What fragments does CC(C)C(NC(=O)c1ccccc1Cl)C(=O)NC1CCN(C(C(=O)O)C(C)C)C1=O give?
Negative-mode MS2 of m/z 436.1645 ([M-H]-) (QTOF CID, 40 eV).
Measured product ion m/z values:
141.0671	95
236.0463	6
237.1130	62
252.0768	11
253.0756	45
280.1663	100
392.1800	8
Collision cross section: 199.2
